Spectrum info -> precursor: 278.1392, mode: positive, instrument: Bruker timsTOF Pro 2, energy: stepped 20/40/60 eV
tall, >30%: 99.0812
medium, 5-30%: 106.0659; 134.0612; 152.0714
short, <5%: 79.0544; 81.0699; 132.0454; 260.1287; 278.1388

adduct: [M+H]+
neutral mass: 277.1314
precursor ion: C15H20NO4+
formula: C15H19NO4
smiles: O1C(C)CC(C)C1C(=O)Nc1ccccc1CC(=O)O
name: 2-[2-(3,5-dimethyloxolane-2-amido)phenyl]acetic acid
